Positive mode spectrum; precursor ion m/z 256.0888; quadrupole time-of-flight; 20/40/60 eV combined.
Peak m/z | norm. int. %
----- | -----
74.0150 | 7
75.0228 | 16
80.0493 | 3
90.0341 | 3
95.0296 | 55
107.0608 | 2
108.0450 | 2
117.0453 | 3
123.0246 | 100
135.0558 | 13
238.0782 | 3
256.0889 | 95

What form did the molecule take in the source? [M+H]+
Neutral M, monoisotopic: 255.0808
Formulas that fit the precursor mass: C14H10FN3O (+2.9 ppm), C12H15FNO2P (-3.6 ppm), C7H7F2N9 (+8.9 ppm); 20 CHNOPSFCl formulas within 10 ppm
Assigned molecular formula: C14H10FN3O
Q: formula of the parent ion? C14H11FN3O+
Candidate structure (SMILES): O=C(Nc1ccc2cn[nH]c2c1)c1ccccc1F
